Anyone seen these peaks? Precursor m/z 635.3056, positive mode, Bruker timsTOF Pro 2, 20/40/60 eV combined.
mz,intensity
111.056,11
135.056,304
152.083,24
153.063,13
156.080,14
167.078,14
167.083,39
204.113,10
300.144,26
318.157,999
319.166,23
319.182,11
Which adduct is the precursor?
[2M+H]+
What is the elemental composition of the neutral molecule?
C15H19N5O3
Fragment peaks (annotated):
318.157 C15H20N5O3+; 167.083 C8H11N2O2+; 135.056 C7H7N2O+
Ring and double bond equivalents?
9
Candidate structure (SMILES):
C(=O)(NC1COCC1Oc1cnn(C)c1)c1cc2n(n1)CCC2
Compound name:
N-[(3S,4S)-4-[(1-methyl-1H-pyrazol-4-yl)oxy]oxolan-3-yl]-4H,5H,6H-pyrrolo[1,2-b]pyrazole-2-carboxamide
